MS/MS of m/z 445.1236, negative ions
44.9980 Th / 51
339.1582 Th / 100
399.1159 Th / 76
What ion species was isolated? [M+HCOO]-. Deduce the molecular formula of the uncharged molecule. C24H20N2O2S. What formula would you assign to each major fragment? 399.1159 C24H19N2O2S-. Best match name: IBR2. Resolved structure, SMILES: O=S(=O)(Cc1ccccc1)N1C=Cc2ccccc2C1c1c[nH]c2ccccc12. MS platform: Orbitrap ID-X. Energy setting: NCE 15/20/60 merged.
